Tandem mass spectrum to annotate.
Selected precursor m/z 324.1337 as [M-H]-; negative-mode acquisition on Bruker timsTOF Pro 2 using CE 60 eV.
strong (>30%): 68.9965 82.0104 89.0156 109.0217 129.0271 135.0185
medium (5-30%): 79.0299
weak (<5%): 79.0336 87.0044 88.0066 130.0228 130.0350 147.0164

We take [M-H]-, so the intact neutral weighs 324.1337 + 1.0073 = 325.1410 Da.
36 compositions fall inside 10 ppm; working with C16H18F3N3O (+2.4 ppm; RDBE 8).
Fragments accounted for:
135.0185 C4H2F3N2-, loss of C12H15NO
129.0271 C5H3F2N2-, loss of C11H14FNO
79.0299 C4H3N2-, loss of C12H14F3NO
68.9965 CF3-, loss of C15H17N3O
Cleaved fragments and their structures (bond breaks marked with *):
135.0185 *n1ccc(C(F)(F)F)n1
79.0299 *Cn1ccc(*)n1
68.9965 *C(F)(F)F
So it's CC(CCc1ccccc1)NC(=O)Cn1ccc(C(F)(F)F)n1, which fits C16H18F3N3O.
